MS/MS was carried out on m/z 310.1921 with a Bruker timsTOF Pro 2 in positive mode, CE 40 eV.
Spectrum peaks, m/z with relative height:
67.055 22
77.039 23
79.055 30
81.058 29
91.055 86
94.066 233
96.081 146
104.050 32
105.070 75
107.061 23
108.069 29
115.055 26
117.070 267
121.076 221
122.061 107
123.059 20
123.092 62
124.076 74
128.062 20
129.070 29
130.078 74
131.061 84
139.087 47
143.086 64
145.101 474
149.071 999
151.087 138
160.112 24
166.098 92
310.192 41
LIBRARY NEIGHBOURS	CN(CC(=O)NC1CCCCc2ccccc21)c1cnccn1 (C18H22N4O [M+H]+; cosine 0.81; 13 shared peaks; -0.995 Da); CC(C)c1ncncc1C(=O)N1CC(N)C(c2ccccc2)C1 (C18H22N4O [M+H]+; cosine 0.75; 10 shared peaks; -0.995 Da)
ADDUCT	[M+H]+
FORMULA	C19H23N3O
PRECURSOR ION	C19H24N3O+
FRAGMENTS	149.071 C8H9N2O+; 145.101 C11H13+; 121.076 C7H9N2+; 117.070 C9H9+; 94.066 C6H8N+
SMILES	CC(C)c1ncncc1C(=O)NCC1(C)Cc2ccccc2C1
